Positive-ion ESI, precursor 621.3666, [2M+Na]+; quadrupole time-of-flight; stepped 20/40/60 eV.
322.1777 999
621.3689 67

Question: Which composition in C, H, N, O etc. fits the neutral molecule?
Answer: C19H25NO2
